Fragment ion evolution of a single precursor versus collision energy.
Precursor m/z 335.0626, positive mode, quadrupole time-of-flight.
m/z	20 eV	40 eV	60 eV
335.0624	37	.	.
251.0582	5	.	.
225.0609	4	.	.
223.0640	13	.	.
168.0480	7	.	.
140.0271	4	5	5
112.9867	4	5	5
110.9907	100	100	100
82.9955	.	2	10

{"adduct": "[M+H]+", "formula": "C16H15ClN2O2S", "smiles": "CN(C(=O)c1cccs1)C1CCN(c2ccccc2Cl)C1=O"}
